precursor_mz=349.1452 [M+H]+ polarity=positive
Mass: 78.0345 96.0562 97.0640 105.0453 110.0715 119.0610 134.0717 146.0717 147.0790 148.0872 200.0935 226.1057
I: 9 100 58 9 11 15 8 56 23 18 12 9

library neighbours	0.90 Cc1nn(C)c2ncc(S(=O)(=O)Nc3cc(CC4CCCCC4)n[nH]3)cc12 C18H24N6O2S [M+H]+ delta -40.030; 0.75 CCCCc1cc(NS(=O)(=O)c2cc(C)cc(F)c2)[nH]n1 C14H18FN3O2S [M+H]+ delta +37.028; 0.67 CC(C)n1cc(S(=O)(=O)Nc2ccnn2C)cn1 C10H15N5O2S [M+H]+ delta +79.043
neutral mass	348.1368
formula	C15H20N6O2S
rdbe	9
groups	sulfonamide, pyridine, pyrazole
smiles	CCCCc1cc(NS(=O)(=O)c2cnc3c(c2)c(C)nn3C)[nH]n1
instrument	Bruker timsTOF Pro 2
collision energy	60 eV
ccs	192.2
